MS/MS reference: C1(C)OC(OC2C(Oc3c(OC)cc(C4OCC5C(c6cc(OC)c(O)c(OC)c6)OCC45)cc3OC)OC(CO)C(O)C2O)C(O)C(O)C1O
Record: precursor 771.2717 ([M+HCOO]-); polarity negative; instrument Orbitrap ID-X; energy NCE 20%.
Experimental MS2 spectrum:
strong (>30%): 417.1534 [C22H25O8-]
medium (5-30%): 101.0240 [C4H5O3-] 205.0713 [C8H13O6-] 353.2307 399.1421 [C22H23O7-] 725.2647 [C34H45O17-]
